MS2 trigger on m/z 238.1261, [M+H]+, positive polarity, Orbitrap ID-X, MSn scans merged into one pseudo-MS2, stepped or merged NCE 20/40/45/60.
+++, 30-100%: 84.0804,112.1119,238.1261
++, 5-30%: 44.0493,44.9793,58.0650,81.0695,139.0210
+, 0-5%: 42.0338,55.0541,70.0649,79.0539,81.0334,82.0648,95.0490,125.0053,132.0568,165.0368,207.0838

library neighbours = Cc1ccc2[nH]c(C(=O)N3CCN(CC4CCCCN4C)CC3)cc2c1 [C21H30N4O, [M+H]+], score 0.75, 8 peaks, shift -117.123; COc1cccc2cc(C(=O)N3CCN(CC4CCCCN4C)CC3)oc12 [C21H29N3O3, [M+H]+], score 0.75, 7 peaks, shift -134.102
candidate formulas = C13H19NOS (+0.4 ppm), C10H20FNO2S (-4.4 ppm), C10H17F2NO3 (+4.9 ppm)
formula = C13H19NOS
fragments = 139.0210 C7H7OS+; 112.1119 C7H14N+; 84.0804 C5H10N+; 81.0695 C6H9+; 70.0649 C4H8N+; 58.0650 C3H8N+; 44.9793 CHS+; 44.0493 C2H6N+
class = Aryl thioethers
smiles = CN1CCCC1CCSc1ccc(O)cc1
